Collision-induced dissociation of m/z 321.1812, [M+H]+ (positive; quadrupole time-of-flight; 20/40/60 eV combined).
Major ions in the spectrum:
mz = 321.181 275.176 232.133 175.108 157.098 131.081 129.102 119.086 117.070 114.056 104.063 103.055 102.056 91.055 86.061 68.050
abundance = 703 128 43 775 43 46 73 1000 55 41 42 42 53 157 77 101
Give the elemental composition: C17H24N2O4
Q: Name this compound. 2-{[(4R)-1-[2-(2,5-dimethylphenyl)acetyl]-4-hydroxypyrrolidin-3-yl](methyl)amino}acetic acid
SMILES: Cc1ccc(C)c(CC(=O)N2CC(O)C(N(C)CC(=O)O)C2)c1
